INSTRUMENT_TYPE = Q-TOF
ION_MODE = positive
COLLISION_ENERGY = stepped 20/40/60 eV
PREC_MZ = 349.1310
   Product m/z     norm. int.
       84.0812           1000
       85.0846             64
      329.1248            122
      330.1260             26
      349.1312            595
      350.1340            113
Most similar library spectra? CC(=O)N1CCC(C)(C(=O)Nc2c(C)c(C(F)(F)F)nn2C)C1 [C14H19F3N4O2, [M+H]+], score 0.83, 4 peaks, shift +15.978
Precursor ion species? [M+H]+
What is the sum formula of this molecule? C14H19F3N4OS
Which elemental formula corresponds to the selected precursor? C14H20F3N4OS+
Give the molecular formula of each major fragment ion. 329.1248 C14H19F2N4OS+, 84.0812 C5H10N+
Rings/DBs: 6
Best-matching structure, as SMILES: C(=O)(CN1CCCC1)N1CCN(c2ncc(C(F)(F)F)s2)CC1
Compound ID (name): 2-(pyrrolidin-1-yl)-1-{4-[5-(trifluoromethyl)-1,3-thiazol-2-yl]piperazin-1-yl}ethan-1-one
